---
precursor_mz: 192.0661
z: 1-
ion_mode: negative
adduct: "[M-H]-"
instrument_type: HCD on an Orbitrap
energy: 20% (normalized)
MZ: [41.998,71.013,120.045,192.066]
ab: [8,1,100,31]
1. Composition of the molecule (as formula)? C10H11NO3
2. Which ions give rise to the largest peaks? 120.045 C7H6NO-, 41.998 CNO-
3. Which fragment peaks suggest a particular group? 41.998 = cyanate
4. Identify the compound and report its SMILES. O=C(O)CCNC(=O)c1ccccc1
5. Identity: Betamipron
